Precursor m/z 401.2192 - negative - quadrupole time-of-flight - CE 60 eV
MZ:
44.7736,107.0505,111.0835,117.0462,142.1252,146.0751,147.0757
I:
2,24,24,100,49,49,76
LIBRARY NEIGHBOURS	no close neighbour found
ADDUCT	[M+HCOO]-
FORMULA	C20H28N4O2
RDBE	9
SMILES	CC1(CNC(=O)NCc2nc3ccccc3n2C2CC2)CCCCC1O
